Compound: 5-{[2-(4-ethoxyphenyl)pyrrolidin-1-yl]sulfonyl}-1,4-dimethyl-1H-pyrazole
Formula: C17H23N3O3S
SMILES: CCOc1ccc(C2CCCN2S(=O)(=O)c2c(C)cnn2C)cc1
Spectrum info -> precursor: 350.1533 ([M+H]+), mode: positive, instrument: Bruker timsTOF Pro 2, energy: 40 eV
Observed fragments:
ProductMz:
91.055,107.050,119.086,133.065,147.081,159.023,175.113
abundance:
12.7,17.2,17.0,11.5,100.0,37.3,16.6
annotation:
C7H7+,C7H7O+,C9H11+,C9H9O+,C10H11O+,-,C12H15O+
